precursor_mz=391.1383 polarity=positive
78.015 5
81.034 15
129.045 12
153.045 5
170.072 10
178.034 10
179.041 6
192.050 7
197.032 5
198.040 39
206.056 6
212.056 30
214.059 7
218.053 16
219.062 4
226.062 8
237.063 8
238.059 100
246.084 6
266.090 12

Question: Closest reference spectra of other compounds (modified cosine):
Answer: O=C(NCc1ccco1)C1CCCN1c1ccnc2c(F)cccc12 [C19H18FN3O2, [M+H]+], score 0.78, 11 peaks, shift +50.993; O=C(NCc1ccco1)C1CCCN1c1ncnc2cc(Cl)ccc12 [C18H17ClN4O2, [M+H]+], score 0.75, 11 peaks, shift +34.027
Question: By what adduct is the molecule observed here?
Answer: [M+H]+
Question: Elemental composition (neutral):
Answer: C19H17F3N4O2
Question: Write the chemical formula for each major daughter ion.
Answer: 238.059 C11H7F3N3+; 218.053 C11H6F2N3+; 198.040 C9H5F3N2+
Question: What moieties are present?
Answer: amide; benzene ring; pyrrolidine; furan; pyrimidine; trifluoromethyl
Question: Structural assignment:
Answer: O=C(NCc1ccco1)C1CCCN1c1nc(C(F)(F)F)nc2ccccc12
Question: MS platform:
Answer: Bruker timsTOF Pro 2
Question: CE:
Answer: 60 eV
Question: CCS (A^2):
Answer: 185.7
